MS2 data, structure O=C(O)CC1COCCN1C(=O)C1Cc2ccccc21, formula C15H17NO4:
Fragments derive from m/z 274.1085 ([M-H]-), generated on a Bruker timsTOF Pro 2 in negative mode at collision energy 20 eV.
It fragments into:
-----
274.108 : 40 C15H16NO4-,
256.098 : 9 C15H14NO3-,
230.119 : 9 C14H16NO2-,
172.077 : 8 C11H10NO-,
144.067 : 100 C6H10NO3-
-----
Ion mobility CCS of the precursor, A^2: 169.2
